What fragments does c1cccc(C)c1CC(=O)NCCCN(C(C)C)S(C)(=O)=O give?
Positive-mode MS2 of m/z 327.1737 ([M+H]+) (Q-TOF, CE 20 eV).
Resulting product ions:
strong (>30%): 153.0700 190.1235 195.1170 285.1274 327.1745
medium (5-30%): 105.0702 155.0667 287.1245
weak (<5%): 136.0436 178.0904 197.1153
CCS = 174.5
